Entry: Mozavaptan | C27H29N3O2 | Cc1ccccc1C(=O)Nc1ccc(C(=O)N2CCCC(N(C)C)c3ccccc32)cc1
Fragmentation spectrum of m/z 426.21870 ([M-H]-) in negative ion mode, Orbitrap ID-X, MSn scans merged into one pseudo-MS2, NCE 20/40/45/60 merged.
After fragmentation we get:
w [<5%]: 41.00305 [C2HO-], 92.05044 [C6H6N-], 235.08650 [C15H11N2O-]
m [5-30%]: 41.99828 [CNO-], 236.10727 [C16H14NO-], 263.11774 [C17H15N2O-], 381.15897 [C25H21N2O2-]
s [>30%]: 94.02966, 122.02446, 209.08379 [C14H11NO-], 426.21683 [C27H28N3O2-]
